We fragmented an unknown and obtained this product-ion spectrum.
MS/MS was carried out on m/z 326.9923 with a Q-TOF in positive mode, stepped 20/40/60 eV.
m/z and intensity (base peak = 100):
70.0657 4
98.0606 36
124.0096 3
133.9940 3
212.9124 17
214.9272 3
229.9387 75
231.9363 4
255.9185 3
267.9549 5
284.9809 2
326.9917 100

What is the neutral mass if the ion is [M+H]+? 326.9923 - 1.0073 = 325.9850 Da.
The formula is C11H11BrN4OS (+4.1 ppm, RDBE 8).
Subformula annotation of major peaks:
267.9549 C9H7BrN3S+, loss of C2H5NO
229.9387 C6H5BrN3S+, loss of C5H7NO
214.9272 C6H4BrN2S+, loss of C5H8N2O
212.9124 C6H2BrN2S+, loss of C5H10N2O
98.0606 C5H8NO+, loss of C6H4BrN3S
70.0657 C4H8N+, loss of C7H4BrN3OS; pyrrolinium (proline/pyrrolidine immonium)
The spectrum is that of (4S)-4-({6-bromothieno[3,2-d]pyrimidin-4-yl}amino)-1-methylpyrrolidin-2-one, C11H11BrN4OS, SMILES CN1CC(Nc2ncnc3cc(Br)sc23)CC1=O.
